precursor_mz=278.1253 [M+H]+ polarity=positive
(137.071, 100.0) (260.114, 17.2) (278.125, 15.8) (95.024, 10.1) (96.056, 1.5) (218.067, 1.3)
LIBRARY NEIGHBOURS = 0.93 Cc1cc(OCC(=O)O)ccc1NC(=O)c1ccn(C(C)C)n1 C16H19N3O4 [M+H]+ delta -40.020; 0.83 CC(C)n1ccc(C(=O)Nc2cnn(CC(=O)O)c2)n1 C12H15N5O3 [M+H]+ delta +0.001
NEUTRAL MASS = 277.1175
FORMULA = C12H15N5O3
SMILES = CC(C)n1ccc(C(=O)Nc2ccn(CC(=O)O)n2)n1
INSTRUMENT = Bruker timsTOF Pro 2
COLLISION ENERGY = 20 eV
CCS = 167.8
